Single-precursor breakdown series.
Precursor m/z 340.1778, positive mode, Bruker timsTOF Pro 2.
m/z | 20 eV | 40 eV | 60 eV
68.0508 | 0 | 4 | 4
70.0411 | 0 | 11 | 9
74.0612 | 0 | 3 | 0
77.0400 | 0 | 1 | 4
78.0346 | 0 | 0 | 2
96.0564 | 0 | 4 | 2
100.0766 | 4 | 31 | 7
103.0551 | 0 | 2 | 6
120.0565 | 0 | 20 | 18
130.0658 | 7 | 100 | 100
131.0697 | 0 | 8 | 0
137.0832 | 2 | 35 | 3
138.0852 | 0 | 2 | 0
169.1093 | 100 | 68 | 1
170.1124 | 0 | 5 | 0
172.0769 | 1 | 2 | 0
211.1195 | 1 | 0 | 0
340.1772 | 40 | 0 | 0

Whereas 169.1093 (C7H13N4O+) is the most intense fragment under gentle conditions, 130.0658 (C9H8N+) prevails under harsh ones.
ADDUCT: [M+H]+
FRAGMENTS: 169.1093 C7H13N4O+; 137.0832 C6H9N4+; 130.0658 C9H8N+; 120.0565 C6H6N3+; 100.0766 C5H10NO+; 70.0411 C2H4N3+
FORMULA: C18H21N5O2
NAME: 3-(1H-indol-3-yl)-1-[(2S,4R)-4-methoxy-2-(1H-1,2,4-triazol-5-yl)pyrrolidin-1-yl]propan-1-one
SMILES: COC1CC(c2ncn[nH]2)N(C(=O)CCc2c[nH]c3ccccc23)C1
